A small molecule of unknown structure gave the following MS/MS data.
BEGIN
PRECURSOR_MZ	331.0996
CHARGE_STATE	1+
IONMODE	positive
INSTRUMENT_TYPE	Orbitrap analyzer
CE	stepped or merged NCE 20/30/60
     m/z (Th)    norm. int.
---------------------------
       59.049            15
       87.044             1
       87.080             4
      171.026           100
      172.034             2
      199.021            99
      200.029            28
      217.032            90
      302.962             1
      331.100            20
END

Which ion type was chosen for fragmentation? [M+H]+. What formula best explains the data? C18H18O4S. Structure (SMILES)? CCOC(=O)C(C)(C)Oc1cccc2c3ccccc3[s+]([O-])c12.
